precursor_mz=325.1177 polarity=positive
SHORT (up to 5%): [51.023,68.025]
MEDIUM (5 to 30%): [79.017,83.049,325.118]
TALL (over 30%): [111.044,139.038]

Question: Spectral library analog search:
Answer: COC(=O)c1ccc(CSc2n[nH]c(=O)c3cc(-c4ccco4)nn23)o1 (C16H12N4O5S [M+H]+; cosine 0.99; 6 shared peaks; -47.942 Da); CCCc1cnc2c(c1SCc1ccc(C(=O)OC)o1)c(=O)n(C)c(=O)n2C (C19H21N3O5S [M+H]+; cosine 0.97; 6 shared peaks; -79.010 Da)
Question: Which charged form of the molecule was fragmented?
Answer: [M+H]+
Question: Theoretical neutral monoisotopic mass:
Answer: 324.1110
Question: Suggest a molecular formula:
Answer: C18H16N2O4
Question: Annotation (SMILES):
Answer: COC(=O)c1ccc(Cn2cnc(-c3ccc(C)cc3)cc2=O)o1
Question: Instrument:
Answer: Orbitrap ID-X
Question: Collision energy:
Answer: merged NCE 20/30/60
